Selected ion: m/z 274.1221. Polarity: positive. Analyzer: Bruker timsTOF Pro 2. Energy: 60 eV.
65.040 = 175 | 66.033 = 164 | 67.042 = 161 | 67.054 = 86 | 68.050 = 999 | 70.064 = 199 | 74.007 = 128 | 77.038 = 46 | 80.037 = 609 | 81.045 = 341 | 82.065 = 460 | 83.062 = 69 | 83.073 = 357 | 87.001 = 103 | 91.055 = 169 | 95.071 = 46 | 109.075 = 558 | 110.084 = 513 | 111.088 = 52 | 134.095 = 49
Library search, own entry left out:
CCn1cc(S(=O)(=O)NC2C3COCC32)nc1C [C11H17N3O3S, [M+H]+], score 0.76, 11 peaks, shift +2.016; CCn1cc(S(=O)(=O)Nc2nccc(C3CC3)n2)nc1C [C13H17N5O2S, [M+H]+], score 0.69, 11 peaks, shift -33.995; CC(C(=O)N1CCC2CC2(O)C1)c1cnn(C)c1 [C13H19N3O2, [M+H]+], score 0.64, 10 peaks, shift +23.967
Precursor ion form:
[M+H]+
Monoisotopic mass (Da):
273.1147
Formula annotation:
C11H19N3O3S
Top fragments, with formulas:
110.084 C6H10N2+; 109.075 C6H9N2+; 83.073 C5H9N+; 82.065 C5H8N+; 81.045 C4H5N2+; 80.037 C4H4N2+; 70.064 C4H8N+; 68.050 C4H6N+
Proposed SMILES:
CCn1cc(S(=O)(=O)NC2CC(C)(O)C2)nc1C
Exam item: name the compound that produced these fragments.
1-ethyl-2-methyl-N-[(1r,3s)-3-hydroxy-3-methylcyclobutyl]-1H-imidazole-4-sulfonamide
